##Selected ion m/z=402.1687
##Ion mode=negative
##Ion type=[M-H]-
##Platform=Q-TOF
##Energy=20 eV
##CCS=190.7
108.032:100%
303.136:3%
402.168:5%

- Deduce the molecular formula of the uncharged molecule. C21H21N7O2
- Assign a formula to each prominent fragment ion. 108.032 C3H2N5-
- Notes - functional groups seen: amide; aniline nitrogen; benzene ring
- What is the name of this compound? N-{4-[(1-phenylethyl)amino]phenyl}-3-[3-(4H-1,2,4-triazol-3-yl)-1,2,4-oxadiazol-5-yl]propanamide
- Putative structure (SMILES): CC(Nc1ccc(NC(=O)CCc2nc(-c3nnc[nH]3)no2)cc1)c1ccccc1
